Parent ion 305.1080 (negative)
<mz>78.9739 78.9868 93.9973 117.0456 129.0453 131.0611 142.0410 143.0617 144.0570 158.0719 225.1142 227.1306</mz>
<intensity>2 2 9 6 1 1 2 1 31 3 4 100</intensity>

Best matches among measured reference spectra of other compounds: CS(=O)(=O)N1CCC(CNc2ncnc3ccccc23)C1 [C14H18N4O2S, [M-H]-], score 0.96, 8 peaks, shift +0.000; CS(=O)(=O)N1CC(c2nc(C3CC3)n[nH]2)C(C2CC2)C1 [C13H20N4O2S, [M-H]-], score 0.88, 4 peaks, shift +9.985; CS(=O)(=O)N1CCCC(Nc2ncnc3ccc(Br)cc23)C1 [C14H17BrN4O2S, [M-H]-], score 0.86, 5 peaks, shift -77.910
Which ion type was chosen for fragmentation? [M-H]-
Which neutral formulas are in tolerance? C14H18N4O2S (+0.8 ppm), C7H21ClFN6O2P (+5.4 ppm), C16H19ClN2O2 (+5.8 ppm); 42 CHNOPSFCl formulas within 10 ppm
Top-ranked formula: C14H18N4O2S
What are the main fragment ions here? 227.1306 C13H15N4-, 225.1142 C13H13N4-, 158.0719 C9H8N3-, 144.0570 C8H6N3-, 93.9973 CH4NO2S-
Enter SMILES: CS(=O)(=O)N1CCCC(Nc2ncnc3ccccc23)C1
Which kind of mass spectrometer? Bruker timsTOF Pro 2
Collision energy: 40 eV
Collision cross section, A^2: 168.9
